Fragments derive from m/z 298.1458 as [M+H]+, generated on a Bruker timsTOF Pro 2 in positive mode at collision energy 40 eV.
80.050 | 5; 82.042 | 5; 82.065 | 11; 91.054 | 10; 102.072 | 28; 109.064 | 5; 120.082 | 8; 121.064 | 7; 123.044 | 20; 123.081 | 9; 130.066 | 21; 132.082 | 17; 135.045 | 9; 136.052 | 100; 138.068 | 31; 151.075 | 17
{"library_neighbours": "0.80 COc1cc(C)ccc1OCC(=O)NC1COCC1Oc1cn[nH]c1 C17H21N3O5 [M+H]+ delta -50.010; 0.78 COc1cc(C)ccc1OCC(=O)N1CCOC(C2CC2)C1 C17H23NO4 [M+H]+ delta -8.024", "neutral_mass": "297.1376", "candidate_formulas": "C15H20FNO4 (+3.0 ppm), C15H23NO3S (-4.5 ppm), C12H24FNO4S (-8.4 ppm); 24 CHNOPSFCl formulas within 10 ppm", "formula": "C15H20FNO4", "smiles": "COc1cc(C)ccc1OCC(=O)N1CC(F)CC1CO"}
